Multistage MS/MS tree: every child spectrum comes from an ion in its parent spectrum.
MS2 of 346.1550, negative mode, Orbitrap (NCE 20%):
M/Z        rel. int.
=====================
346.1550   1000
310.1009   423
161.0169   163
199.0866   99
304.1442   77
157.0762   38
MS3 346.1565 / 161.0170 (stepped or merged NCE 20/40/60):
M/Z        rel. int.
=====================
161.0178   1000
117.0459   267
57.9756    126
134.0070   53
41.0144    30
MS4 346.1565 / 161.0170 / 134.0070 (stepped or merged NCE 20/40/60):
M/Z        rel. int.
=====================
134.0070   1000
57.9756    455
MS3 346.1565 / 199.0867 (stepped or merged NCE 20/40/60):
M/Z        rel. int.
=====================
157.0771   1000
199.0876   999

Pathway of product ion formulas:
C21H20N3O2-, minus C9H9NO gives C12H11N2O-
1. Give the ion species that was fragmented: [M-H]-
2. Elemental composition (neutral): C21H21N3O2
3. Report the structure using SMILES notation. CC(=O)Nc1cc(C(=O)NC(C)c2ccccc2)c2ccc(C)nc2c1
4. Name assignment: 7-ACETAMIDO-2-METHYL-N-(1-PHENYLETHYL)QUINOLINE-5-CARBOXAMIDE
